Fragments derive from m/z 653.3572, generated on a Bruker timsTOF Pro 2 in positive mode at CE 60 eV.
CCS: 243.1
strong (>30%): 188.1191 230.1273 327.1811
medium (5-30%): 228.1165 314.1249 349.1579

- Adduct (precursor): [2M+H]+
- Provide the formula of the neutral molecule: C18H22N4O2
- Common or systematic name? N-[3-(3,5-dimethyl-1H-pyrazol-1-yl)phenyl]-2-(6-oxopiperidin-2-yl)acetamide
- Proposed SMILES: Cc1cc(C)n(-c2cccc(NC(=O)CC3CCCC(=O)N3)c2)n1
